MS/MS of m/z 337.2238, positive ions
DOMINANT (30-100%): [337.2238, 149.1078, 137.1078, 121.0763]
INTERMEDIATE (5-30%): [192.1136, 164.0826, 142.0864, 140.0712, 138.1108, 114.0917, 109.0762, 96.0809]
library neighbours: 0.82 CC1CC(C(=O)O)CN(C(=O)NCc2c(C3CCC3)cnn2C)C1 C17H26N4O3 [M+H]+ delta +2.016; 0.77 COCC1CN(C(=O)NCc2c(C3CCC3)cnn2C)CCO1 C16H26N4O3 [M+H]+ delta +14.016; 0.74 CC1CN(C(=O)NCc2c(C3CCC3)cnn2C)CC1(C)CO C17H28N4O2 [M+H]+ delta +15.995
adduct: [M+H]+
candidate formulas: C17H28N4O3 (+1.1 ppm), C14H29FN4O4 (-2.3 ppm), C16H33ClN2O3 (-4.3 ppm), C17H31ClF2N2 (+6.4 ppm), C15H27F3N4O (+8.4 ppm); 19 CHNOPSFCl formulas within 10 ppm
formula: C17H28N4O3
smiles: COC1(CO)CCCN(C(=O)NCc2c(C3CCC3)cnn2C)C1
instrument: Bruker timsTOF Pro 2
collision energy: 20/40/60 eV combined
ccs: 183.0
